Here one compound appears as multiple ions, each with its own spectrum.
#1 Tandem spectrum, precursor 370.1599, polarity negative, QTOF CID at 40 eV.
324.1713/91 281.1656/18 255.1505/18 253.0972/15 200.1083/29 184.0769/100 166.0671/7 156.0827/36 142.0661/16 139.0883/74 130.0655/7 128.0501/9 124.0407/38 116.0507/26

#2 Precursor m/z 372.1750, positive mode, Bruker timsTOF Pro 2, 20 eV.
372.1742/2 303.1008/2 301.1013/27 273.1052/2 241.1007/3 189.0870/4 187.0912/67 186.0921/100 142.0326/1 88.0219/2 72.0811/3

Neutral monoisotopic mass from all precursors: 371.1672 from 370.1599 as [M-H]-; 371.1677 from 372.1750 as [M+H]+.
formula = C20H25N3O2S
fragments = from the [M-H]- precursor, 324.1713 C19H22N3O2-, 200.1083 C13H14NO-, 184.0769 C12H10NO-, 156.0827 C11H10N-, 139.0883 C7H11N2O-
smiles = O=C(C1CSCN1C(=O)CCCc1c[nH]c2ccccc12)N1CCCC1
